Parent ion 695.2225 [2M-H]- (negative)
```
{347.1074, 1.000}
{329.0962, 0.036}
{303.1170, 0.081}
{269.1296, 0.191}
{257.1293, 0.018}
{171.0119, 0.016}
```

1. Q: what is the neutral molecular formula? C17H20N2O4S
2. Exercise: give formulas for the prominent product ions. 347.1074 C17H19N2O4S-, 329.0962 C17H17N2O3S-, 303.1170 C16H19N2O2S-, 269.1296 C16H17N2O2-
3. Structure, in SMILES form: O=C(CC1(C(=O)O)CCSC1)Nc1cccc(N2CCCC2=O)c1
4. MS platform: Bruker timsTOF Pro 2
5. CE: 40 eV
6. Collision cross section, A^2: 245.6
